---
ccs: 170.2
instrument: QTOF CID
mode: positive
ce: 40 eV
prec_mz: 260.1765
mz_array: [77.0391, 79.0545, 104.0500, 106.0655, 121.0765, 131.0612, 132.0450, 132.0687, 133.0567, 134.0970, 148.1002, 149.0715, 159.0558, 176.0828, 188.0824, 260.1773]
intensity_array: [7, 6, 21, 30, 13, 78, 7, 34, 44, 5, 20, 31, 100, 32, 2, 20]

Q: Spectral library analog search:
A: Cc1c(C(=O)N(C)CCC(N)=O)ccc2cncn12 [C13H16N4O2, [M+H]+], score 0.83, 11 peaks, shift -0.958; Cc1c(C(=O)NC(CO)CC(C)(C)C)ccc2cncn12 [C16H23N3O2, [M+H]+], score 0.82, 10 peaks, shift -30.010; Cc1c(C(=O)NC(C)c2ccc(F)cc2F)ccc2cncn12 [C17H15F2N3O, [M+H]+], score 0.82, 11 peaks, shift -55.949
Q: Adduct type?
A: [M+H]+
Q: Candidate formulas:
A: C15H21N3O (+2.9 ppm), C13H26NO2P (-3.4 ppm), C14H26ClNO (-4.1 ppm), C10H21F4N3 (+8.0 ppm), C8H18FN9 (+8.9 ppm); 6 CHNOPSFCl formulas within 10 ppm
Q: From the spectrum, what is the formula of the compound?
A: C15H21N3O
Q: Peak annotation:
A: 159.0558 C9H7N2O+; 132.0687 C8H8N2+; 131.0612 C8H7N2+
Q: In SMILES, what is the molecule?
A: Cc1c(C(=O)NC(C)C(C)(C)C)ccc2cncn12
